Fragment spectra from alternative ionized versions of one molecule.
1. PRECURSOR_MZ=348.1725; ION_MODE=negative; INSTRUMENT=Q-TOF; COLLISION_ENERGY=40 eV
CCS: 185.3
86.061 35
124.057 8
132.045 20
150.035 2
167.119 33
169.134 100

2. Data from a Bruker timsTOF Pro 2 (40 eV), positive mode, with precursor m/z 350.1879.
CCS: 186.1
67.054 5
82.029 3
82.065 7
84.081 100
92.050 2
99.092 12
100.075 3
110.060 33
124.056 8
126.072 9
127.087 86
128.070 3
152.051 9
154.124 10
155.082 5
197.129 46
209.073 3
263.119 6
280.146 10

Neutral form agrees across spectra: 349.1798 from 348.1725 as [M-H]-; 349.1806 from 350.1879 as [M+H]+.
1. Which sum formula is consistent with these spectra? C18H24FN3O3
2. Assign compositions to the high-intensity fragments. from the [M-H]- precursor, 169.134 C9H17N2O-; 167.119 C9H15N2O-; 132.045 C8H6NO-; 124.057 C7H7FN-; 86.061 C4H8NO-
3. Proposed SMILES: Cc1ccc(F)c(NC(=O)C(=O)N2CCCC(NC(=O)C(C)C)C2)c1
